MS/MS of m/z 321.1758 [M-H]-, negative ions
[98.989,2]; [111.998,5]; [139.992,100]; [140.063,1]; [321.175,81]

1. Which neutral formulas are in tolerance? C16H26N4OS (+1.1 ppm), C17H27N2O2P (+6.4 ppm), C8H22F4N8O (-6.8 ppm), C16H23FN4O2 (+8.0 ppm), C18H24F2N2O (-8.0 ppm); 22 CHNOPSFCl formulas within 10 ppm
2. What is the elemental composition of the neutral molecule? C16H26N4OS
3. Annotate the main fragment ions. 139.992 C4H2N3OS-, 111.998 C3H2N3S-
4. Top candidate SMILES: O=C(CSc1nnc[nH]1)N(C1CCCCC1)C1CCCCC1
5. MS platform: Bruker timsTOF Pro 2
6. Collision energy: 20 eV
7. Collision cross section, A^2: 178.5
